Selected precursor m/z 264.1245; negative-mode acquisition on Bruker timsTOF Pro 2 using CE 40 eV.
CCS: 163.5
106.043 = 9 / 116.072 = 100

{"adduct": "[M-H]-", "formula": "C14H19NO4", "fragments": "116.072 C5H10NO2-, 106.043 C7H6O-", "smiles": "COc1cccc(CC(=O)NC(C(=O)O)C(C)C)c1", "name": "2-[2-(3-methoxyphenyl)acetamido]-3-methylbutanoic acid"}
